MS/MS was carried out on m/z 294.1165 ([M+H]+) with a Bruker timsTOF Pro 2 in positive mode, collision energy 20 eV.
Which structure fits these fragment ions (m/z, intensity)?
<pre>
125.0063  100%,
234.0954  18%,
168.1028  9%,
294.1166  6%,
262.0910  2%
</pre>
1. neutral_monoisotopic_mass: 293.1086
2. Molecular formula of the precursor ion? C15H20NO3S+
3. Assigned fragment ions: 234.0954 C13H16NOS+; 168.1028 C9H14NO2+; 125.0063 C6H5OS+
4. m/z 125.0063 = C6H5OS+
5. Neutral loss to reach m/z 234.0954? C2H4O2
6. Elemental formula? C15H19NO3S
7. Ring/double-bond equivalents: 7
8. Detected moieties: ester; amide; methoxy; pyrrolidine; thiophene
9. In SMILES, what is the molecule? COC(=O)C1C2CCCC2CN1C(=O)c1sccc1C
